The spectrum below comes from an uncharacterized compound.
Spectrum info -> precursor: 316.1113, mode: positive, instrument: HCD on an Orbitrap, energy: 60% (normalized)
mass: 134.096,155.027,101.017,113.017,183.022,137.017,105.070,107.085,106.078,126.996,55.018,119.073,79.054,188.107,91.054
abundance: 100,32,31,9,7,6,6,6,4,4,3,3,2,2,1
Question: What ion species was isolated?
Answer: [M+H]+
Question: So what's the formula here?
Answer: C16H17N3O2S
Question: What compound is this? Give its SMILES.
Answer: Cc1cc(C)cc(N2CC(C(=O)Nc3nccs3)CC2=O)c1
